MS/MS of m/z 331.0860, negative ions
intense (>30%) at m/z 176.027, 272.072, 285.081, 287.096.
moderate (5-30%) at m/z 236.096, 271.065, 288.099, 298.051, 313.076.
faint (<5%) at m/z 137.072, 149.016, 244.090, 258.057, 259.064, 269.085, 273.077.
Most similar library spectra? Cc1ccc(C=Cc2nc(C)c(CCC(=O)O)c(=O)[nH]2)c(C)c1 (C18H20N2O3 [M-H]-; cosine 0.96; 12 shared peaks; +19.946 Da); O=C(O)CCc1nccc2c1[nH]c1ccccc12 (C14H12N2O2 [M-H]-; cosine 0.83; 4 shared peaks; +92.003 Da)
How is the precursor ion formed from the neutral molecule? [M-H]-
Which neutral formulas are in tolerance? C17H17ClN2O3 (+1.5 ppm), C11H18F2O9 (+4.2 ppm), C11H17F4N2O3P (+6.0 ppm); 81 CHNOPSFCl formulas within 10 ppm
Deduce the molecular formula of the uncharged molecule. C17H17ClN2O3
Compound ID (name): 3-{2-[2-(4-chloro-2-methylphenyl)ethenyl]-4-methyl-6-oxo-1,6-dihydropyrimidin-5-yl}propanoic acid
Assigned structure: Cc1cc(Cl)ccc1C=Cc1nc(C)c(CCC(=O)O)c(=O)[nH]1
Instrument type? Bruker timsTOF Pro 2
Which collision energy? 40 eV
CCS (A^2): 186.7
